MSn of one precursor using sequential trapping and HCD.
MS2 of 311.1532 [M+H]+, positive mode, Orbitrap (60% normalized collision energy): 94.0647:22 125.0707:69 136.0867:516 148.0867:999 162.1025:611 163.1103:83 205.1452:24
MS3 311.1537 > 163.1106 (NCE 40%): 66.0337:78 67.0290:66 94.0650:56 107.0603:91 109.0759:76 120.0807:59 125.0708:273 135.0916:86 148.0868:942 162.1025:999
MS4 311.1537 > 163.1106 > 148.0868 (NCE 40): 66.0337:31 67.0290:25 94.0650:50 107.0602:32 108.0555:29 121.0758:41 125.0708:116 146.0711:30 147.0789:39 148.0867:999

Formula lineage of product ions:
C14H23N4O2S+ -(C5H10NO2S)-> C9H13N3+ -(CH3)-> C8H10N3+
FORMULA	C14H22N4O2S
SMILES	Cc1cc(C)nc(N2CC(CN(C)S(=O)(=O)C3CC3)C2)n1
